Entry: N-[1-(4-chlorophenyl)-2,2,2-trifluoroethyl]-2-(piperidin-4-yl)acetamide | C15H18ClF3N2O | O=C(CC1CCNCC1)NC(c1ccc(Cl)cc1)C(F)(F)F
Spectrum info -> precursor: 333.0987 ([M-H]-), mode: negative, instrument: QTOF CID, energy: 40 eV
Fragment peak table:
peak_list = [
    (150.995,1.00),
    (209.005,0.98),
    (244.054,0.57),
    (293.088,0.56),
    (108.082,0.54),
    (218.038,0.53),
    (245.085,0.32),
    (273.080,0.27),
    (136.077,0.23),
    (231.046,0.21),
    (216.058,0.21),
    (217.030,0.15),
    (191.014,0.09),
    (248.027,0.08),
    (230.038,0.08),
    (204.022,0.08),
    (192.022,0.07),
    (135.995,0.06),
    (107.051,0.06),
    (292.079,0.05)
]
Collision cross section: 175.8
